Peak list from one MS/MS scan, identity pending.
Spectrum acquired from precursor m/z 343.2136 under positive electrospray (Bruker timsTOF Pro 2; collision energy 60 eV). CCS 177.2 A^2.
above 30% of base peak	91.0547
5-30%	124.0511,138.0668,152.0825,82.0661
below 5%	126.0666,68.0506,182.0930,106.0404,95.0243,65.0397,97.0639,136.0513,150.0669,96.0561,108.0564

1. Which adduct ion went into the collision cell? [M+H]+
2. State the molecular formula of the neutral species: C19H26N4O2
3. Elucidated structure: CC1CN(Cc2ccccc2)CCN(c2cncc(OCCO)n2)C1
